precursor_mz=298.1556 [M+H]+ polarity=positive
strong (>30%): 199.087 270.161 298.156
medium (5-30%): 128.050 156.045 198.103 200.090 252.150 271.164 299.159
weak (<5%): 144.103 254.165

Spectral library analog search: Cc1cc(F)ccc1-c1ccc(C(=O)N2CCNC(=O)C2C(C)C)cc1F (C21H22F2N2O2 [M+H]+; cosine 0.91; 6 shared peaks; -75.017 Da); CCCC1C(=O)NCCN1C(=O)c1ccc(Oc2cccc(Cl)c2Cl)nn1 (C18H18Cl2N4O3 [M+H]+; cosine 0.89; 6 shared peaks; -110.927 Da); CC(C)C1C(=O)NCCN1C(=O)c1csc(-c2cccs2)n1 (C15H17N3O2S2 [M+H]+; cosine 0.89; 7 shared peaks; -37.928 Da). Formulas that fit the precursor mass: C17H19N3O2 (+2.0 ppm), C10H16FN9O (+7.2 ppm), C13H25ClFNO3 (-8.0 ppm), C10H24FN5S2 (+8.8 ppm); 22 CHNOPSFCl formulas within 10 ppm. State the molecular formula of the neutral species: C17H19N3O2. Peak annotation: 270.161 C16H20N3O+, 252.150 C16H18N3+, 199.087 C12H11N2O+. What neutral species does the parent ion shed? CO (carbon monoxide) to 270.161. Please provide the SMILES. CC(C)C1C(=O)NCCN1C(=O)c1nccc2ccccc12. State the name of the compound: 4-(isoquinoline-1-carbonyl)-3-(propan-2-yl)piperazin-2-one. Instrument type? Bruker timsTOF Pro 2. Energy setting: 20 eV. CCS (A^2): 165.6.
